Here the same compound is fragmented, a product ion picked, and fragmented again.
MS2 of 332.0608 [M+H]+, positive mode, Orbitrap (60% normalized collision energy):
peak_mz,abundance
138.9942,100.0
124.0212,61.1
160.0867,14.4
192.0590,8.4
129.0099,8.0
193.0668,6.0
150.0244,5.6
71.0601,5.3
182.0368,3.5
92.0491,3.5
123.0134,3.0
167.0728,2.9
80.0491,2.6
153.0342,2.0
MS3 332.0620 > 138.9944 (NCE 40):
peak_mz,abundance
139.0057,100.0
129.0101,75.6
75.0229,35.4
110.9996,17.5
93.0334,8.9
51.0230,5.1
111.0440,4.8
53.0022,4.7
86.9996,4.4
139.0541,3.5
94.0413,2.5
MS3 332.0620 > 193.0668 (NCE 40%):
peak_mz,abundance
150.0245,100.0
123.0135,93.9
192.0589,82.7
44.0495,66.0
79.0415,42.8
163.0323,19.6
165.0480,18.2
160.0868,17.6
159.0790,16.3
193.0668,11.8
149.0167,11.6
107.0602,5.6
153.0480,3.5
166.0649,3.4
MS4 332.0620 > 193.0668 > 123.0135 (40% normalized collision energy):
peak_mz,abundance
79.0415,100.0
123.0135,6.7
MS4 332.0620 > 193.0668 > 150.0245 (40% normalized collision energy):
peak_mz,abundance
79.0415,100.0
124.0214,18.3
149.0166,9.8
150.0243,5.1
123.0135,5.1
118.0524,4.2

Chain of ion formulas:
C16H15ClN3OS+ -(C9H11N3S)-> C7H4ClO+
C16H15ClN3OS+ -(C7H4ClO)-> C9H11N3S+ -(C3H6N2)-> C6H5NS+
C16H15ClN3OS+ -(C7H4ClO)-> C9H11N3S+ -(C2H5N)-> C7H6N2S+
formula	C16H14ClN3OS
smiles	O=C(c1cccc(Cl)c1)N1CCN=C1SCc1cccnc1
